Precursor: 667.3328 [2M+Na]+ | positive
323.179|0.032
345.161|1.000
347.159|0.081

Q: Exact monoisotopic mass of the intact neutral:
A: 322.1715
Q: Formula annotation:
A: C17H26N2O2S
Q: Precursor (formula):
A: C34H52N4NaO4S2+
Q: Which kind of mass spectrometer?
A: Bruker timsTOF Pro 2
Q: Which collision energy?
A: 20 eV
Q: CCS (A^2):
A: 256.5
